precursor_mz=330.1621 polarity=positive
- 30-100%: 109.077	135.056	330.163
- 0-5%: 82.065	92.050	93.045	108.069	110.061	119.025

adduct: [M+H]+
formula: C18H20FN3O2
fragments: 108.069 C6H8N2+; 92.050 C6H6N+
groups: urea; benzene ring; pyridine; aryl fluoride
smiles: Cc1cc(NC(=O)NCC2CCOC2c2ccc(F)cc2)ccn1
name: 3-{[(2R,3S)-2-(4-fluorophenyl)oxolan-3-yl]methyl}-1-(2-methylpyridin-4-yl)urea
instrument: Bruker timsTOF Pro 2
collision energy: stepped 20/40/60 eV
ccs: 176.6
